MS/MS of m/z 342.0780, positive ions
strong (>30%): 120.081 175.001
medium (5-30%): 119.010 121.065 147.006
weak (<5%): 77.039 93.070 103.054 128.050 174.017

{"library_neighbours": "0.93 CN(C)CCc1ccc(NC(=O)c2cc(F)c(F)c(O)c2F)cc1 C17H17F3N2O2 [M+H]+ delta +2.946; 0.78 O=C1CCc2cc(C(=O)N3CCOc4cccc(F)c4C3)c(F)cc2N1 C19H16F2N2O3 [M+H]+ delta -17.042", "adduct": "[M+H]+", "formula": "C16H14F3NO2S", "fragments": "147.006 C6H2F3O+; 120.081 C8H10N+; 119.010 C5H2F3+; 103.054 C8H7+; 93.070 C7H9+", "rdbe": "9", "smiles": "CSCCc1ccc(NC(=O)c2cc(F)c(F)c(O)c2F)cc1", "instrument": "Bruker timsTOF Pro 2", "collision_energy": "40 eV", "ccs": "178.9"}
